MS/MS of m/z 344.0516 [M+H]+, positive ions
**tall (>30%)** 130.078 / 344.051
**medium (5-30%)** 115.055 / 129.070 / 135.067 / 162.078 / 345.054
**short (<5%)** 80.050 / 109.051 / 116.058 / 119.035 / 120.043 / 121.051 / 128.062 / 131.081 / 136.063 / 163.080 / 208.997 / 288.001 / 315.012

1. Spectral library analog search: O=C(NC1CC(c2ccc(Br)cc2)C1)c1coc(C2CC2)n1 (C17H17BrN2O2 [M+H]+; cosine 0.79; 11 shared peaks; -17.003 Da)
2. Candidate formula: C15H14BrN5
3. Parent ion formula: C15H15BrN5+
4. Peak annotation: 162.078 C7H8N5+, 136.063 C5H6N5+, 130.078 C10H10+, 129.070 C10H9+, 115.055 C9H7+
5. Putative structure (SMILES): CC1Cc2ccc(Br)cc2CN1c1ncnc2[nH]ncc12
6. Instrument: Bruker timsTOF Pro 2
7. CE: stepped 20/40/60 eV
8. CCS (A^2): 174.3
